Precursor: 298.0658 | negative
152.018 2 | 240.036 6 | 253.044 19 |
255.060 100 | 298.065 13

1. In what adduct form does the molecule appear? [M-H]-
2. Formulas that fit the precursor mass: C15H13N3O2S (+0.8 ppm), C12H14FN3O3S (-3.1 ppm), C17H11F2NO2 (-9.1 ppm); 48 CHNOPSFCl formulas within 10 ppm
3. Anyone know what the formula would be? C15H13N3O2S
4. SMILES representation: Cc1sc2nc(-c3cccc(C(N)=O)c3)[nH]c(=O)c2c1C
5. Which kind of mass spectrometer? Bruker timsTOF Pro 2
6. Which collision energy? 40 eV
7. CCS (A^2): 173.2
